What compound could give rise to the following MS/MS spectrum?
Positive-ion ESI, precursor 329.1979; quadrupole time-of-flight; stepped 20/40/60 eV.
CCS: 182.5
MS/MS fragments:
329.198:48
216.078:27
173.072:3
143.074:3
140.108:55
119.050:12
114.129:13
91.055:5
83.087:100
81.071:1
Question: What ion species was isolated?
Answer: [M+H]+
Question: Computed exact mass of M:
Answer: 328.1899
Question: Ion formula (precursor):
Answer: C18H25N4O2+
Question: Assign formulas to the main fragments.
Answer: 216.078 C11H10N3O2+; 140.108 C8H14NO+; 114.129 C7H16N+; 91.055 C7H7+; 83.087 C6H11+
Question: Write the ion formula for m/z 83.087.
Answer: C6H11+
Question: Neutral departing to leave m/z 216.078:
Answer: C7H15N
Question: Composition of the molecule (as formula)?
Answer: C18H24N4O2
Question: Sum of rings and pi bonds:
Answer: 9
Question: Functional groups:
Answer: urea; benzene ring
Question: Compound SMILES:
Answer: Cc1ccccc1-c1nc(CNC(=O)N(C)CC2CCCC2)no1
